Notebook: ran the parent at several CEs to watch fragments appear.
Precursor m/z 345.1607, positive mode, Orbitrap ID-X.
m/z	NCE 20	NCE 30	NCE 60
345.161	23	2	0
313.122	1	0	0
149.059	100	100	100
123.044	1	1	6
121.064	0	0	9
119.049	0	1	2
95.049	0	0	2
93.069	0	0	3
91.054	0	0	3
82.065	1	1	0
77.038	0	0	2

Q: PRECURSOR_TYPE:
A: [M+H]+
Q: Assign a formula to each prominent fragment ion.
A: 149.059 C9H9O2+
Q: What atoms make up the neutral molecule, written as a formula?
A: C19H21FN2O3
Q: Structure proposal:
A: Fc1ccc(OCC2CCN(Cc3ccc4c(c3)OCCO4)C2)nc1
